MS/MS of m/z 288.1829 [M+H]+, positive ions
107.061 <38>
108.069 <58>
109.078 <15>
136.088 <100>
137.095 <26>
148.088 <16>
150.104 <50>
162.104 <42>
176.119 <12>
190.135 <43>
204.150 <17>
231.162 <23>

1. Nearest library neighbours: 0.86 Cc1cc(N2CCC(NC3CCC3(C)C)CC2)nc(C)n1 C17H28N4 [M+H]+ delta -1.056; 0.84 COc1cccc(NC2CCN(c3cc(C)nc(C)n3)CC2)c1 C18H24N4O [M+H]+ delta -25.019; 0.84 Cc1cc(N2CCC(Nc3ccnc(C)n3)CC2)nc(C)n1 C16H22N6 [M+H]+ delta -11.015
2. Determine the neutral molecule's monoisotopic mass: 287.1746
3. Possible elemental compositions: C14H26ClN3O (-2.8 ppm), C15H21N5O (+3.5 ppm), C15H29NS2 (+5.2 ppm), C12H25N5OS (-8.2 ppm); 10 CHNOPSFCl formulas within 10 ppm
4. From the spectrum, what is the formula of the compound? C15H21N5O
5. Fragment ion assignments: 204.150 C12H18N3+; 190.135 C11H16N3+; 162.104 C9H12N3+; 150.104 C8H12N3+; 148.088 C8H10N3+; 136.088 C7H10N3+; 108.069 C6H8N2+; 107.061 C6H7N2+
6. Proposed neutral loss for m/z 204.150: C3H4N2O
7. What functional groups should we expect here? piperidine; pyrimidine
8. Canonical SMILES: c1(C)nc(C)cc(N2CCCC(Cc3noc(C)n3)C2)n1
9. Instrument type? Bruker timsTOF Pro 2
10. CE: 60 eV
11. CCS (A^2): 168.9
